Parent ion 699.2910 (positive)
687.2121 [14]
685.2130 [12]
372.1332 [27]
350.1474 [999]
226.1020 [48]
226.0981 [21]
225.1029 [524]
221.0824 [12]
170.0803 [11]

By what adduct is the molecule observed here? [2M+H]+
Calc. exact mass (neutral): 349.1402
Best-fit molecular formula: C18H18F3N3O
Calculated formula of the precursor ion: C36H37F6N6O2+
Molecule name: 1-[1-(2-methylphenyl)-1H,4H,5H,6H-cyclopenta[c]pyrazole-3-carbonyl]-2-(trifluoromethyl)azetidine
Structure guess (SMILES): Cc1ccccc1-n1nc(C(=O)N2CCC2C(F)(F)F)c2c1CCC2
Which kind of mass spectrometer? Bruker timsTOF Pro 2
CE: 20/40/60 eV combined
CCS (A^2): 242.2
